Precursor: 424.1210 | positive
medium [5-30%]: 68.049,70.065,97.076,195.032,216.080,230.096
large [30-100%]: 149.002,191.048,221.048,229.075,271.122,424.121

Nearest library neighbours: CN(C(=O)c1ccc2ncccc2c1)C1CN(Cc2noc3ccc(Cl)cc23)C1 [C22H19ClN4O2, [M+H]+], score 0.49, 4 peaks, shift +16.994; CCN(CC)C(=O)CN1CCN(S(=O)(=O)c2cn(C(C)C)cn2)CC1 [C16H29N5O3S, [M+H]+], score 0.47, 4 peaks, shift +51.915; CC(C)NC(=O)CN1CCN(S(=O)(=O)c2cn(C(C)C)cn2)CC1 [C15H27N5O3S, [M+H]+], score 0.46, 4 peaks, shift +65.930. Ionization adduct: [M+H]+. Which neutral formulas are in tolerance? C18H28Cl2NO4P (+1.0 ppm), C18H22ClN5O3S (+1.3 ppm), C16H21N7O3S2 (-2.4 ppm); 105 CHNOPSFCl formulas within 5 ppm. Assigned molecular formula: C18H22ClN5O3S. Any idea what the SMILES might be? CC(C)n1cnc(S(=O)(=O)N(C)C2CN(Cc3noc4ccc(Cl)cc34)C2)c1. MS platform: Orbitrap ID-X, MSn scans merged into one pseudo-MS2. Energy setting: merged NCE 20/30/40/60.
